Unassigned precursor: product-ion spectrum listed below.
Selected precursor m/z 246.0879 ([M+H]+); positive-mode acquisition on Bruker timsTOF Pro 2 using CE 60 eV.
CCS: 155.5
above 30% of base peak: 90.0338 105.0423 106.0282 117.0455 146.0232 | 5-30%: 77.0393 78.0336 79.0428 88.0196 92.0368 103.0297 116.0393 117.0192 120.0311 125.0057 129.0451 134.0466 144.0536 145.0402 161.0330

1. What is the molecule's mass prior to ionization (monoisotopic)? 245.0800
2. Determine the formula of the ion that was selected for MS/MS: C12H12N3O3+
3. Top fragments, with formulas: 146.0232 C8H4NO2+; 117.0192 C7H3NO+; 106.0282 C6H4NO+; 90.0338 C6H4N+; 77.0393 C6H5+
4. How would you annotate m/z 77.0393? C6H5+
5. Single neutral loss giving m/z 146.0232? C4H8N2O
6. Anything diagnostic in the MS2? 77.0393 = phenyl
7. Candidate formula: C12H11N3O3
8. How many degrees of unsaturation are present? 9
9. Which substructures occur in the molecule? methoxy, nitrile, benzene ring
10. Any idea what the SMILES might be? COc1cc(C#N)ccc1OCc1noc(C)n1
11. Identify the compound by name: 3-methoxy-4-[(5-methyl-1,2,4-oxadiazol-3-yl)methoxy]benzonitrile
